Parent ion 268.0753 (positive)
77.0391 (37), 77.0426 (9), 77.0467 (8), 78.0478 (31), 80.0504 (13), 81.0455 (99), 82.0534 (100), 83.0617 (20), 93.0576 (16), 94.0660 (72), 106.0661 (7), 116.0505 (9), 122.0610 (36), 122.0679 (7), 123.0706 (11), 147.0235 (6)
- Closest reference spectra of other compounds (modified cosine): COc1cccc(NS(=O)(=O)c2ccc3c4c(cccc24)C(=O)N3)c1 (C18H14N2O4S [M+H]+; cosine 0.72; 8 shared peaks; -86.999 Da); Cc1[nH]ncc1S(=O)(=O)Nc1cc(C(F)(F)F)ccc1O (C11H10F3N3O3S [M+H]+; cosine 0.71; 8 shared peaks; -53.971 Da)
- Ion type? [M+H]+
- Which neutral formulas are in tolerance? C11H13N3O3S (+1.0 ppm), C8H14FN3O4S (-3.3 ppm), C16H10FNO2 (-5.7 ppm); 28 CHNOPSFCl formulas within 10 ppm
- Determine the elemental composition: C11H13N3O3S
- Deduce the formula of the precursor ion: C11H14N3O3S+
- For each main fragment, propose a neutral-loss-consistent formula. 122.0610 C7H8NO+, 94.0660 C6H8N+, 93.0576 C6H7N+, 83.0617 C4H7N2+, 82.0534 C4H6N2+, 81.0455 C4H5N2+, 78.0478 C6H6+, 77.0391 C6H5+
- Class-specific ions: 77.0391 = phenyl
- Please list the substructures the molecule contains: phenol, aniline nitrogen, sulfonamide, benzene ring, pyrazole
- Structure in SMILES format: Cc1cccc(NS(=O)(=O)c2cnn(C)c2)c1O
- Which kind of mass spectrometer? Bruker timsTOF Pro 2
- CE: 60 eV
- Collision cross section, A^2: 160.7
